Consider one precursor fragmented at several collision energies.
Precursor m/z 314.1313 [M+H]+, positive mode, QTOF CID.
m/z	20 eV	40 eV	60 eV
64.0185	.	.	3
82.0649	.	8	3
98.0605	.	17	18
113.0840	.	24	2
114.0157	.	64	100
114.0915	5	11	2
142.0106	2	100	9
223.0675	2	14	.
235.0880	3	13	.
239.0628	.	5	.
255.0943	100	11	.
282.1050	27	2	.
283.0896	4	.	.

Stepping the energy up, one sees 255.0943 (C12H13F2N2O2+) lose its lead to 114.0157 (C5H2F2N+).
Q: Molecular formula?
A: C14H17F2N3O3
Q: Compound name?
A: 1-(3,5-difluoropyridine-2-carbonyl)-2-(methoxymethyl)-N-methylpyrrolidine-2-carboxamide
Q: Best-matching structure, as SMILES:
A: CNC(=O)C1(COC)CCCN1C(=O)c1ncc(F)cc1F
